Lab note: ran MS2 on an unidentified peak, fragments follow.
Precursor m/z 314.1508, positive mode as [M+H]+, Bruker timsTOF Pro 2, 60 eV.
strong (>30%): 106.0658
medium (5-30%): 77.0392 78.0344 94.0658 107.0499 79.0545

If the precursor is [M+H]+, then M = 314.1508 - 1.0073 = 313.1435 Da.
The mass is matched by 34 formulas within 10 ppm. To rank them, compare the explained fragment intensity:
C10H19N9OS +0.6 ppm, 100%
C14H20FN3O4 -0.8 ppm, 100%
C17H19N3O3 +2.8 ppm, 100%
Fragment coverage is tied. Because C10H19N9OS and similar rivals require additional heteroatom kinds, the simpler C17H19N3O3 is chosen (+2.8 ppm; RDBE 10).
With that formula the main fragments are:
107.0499 C7H7O+, loss of C10H13N3O2
106.0658 C7H8N+, loss of C10H12N2O3
94.0658 C6H8N+, loss of C11H12N2O3
79.0545 C6H7+, loss of C11H13N3O3
78.0344 C5H4N+, loss of C12H16N2O3
77.0392 C6H5+, loss of C11H15N3O3; phenyl
These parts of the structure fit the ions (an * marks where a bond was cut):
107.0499 *COc1ccccc1
106.0658 *CCc1ccccn1
94.0658 *Cc1ccccn1
79.0545 *c1ccccc1
Final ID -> O=C(CNC(=O)COc1ccccc1)NCCc1ccccn1 | C17H19N3O3
